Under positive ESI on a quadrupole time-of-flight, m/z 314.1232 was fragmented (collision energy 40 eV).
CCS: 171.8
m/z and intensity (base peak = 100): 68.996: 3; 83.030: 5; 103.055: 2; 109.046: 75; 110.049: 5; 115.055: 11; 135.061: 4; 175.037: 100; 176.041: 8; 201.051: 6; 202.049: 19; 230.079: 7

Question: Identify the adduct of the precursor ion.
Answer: [M+H]+
Question: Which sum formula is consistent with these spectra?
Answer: C13H14F3N5O
Question: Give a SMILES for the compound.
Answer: Cn1nnnc1CNC1(c2cccc(OC(F)(F)F)c2)CC1
